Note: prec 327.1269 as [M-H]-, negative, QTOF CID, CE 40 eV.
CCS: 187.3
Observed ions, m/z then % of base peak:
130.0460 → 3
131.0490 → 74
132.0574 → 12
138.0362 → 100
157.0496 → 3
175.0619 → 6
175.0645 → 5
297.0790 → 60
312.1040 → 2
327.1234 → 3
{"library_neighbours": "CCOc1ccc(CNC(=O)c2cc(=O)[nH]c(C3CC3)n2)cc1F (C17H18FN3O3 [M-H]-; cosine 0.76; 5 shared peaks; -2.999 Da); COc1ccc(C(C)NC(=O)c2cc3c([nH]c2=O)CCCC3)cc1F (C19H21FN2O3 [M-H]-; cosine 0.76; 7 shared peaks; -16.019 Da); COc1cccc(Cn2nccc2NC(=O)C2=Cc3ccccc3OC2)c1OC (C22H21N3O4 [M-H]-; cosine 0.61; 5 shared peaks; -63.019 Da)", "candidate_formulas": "C14H18F2N4O3 (-1.6 ppm), C17H17FN4O2 (+1.9 ppm), C17H20N4OS (-4.9 ppm), C11H22ClFN4O4 (+8.6 ppm); 51 CHNOPSFCl formulas within 10 ppm", "formula": "C17H17FN4O2", "smiles": "COc1ccc(C(C)NC(=O)c2cnc3[nH]c(C)nc3c2)cc1F"}
